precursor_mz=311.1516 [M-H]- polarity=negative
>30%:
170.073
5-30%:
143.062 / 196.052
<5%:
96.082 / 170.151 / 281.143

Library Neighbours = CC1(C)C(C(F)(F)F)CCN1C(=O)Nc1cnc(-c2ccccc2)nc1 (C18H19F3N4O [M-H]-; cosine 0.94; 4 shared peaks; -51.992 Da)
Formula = C17H20N4O2
Smiles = CC1CCN(C(=O)Nc2cnc(-c3ccccc3)nc2)C1CO
Instrument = Bruker timsTOF Pro 2
Collision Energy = 40 eV
Ccs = 180.2
